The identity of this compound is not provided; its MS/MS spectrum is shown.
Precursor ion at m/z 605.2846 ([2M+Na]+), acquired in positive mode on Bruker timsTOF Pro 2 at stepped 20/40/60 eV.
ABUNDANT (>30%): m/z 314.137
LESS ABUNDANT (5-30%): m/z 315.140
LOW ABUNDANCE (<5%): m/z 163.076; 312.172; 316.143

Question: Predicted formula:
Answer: C16H21NO4
Question: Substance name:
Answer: methyl 2-[N-cyclopropyl-1-(4-methoxy-3,5-dimethylphenyl)formamido]acetate
Question: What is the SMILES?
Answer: COC(=O)CN(C(=O)c1cc(C)c(OC)c(C)c1)C1CC1
